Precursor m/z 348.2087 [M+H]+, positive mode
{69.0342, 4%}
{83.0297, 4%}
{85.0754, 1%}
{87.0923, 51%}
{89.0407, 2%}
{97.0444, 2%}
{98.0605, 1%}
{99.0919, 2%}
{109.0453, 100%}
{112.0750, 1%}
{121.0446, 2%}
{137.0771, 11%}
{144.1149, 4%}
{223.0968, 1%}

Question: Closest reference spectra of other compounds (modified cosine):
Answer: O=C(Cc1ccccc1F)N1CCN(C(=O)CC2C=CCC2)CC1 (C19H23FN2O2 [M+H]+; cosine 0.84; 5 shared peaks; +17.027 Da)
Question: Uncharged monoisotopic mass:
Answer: 347.2009
Question: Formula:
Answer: C19H26FN3O2
Question: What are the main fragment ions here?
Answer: 144.1149 C6H14N3O+, 137.0771 C9H10F+, 109.0453 C7H6F+, 87.0923 C4H11N2+, 69.0342 C4H5O+
Question: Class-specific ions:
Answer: 109.0453 = fluorobenzyl
Question: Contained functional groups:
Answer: amide; secondary amine; benzene ring; piperazine; aryl fluoride
Question: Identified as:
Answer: 1-(4-cyclopropanecarbonylpiperazin-1-yl)-2-{[2-(3-fluorophenyl)propan-2-yl]amino}ethan-1-one
Question: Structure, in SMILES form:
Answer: CC(C)(NCC(=O)N1CCN(C(=O)C2CC2)CC1)c1cccc(F)c1
Question: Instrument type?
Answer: Bruker timsTOF Pro 2
Question: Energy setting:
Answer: 60 eV
Question: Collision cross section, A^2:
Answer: 178.6
